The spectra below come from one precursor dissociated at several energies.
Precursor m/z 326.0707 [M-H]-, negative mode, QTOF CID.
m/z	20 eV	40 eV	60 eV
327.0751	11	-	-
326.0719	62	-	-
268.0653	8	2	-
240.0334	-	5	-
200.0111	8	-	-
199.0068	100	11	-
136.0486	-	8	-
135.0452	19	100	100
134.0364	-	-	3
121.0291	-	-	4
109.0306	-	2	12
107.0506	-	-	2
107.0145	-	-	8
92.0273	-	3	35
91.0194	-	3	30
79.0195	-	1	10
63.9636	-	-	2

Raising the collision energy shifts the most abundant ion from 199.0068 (C8H7O4S-) to 135.0452 (C8H7O2-).
1. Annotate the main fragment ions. 199.0068 C8H7O4S-; 135.0452 C8H7O2-; 109.0306 C6H5O2-; 92.0273 C6H4O-; 91.0194 C6H3O-; 79.0195 C5H3O-
2. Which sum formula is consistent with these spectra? C14H17NO6S
3. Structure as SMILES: O=C(O)CN(C1CCC1)S(=O)(=O)c1cccc2c1OCCO2
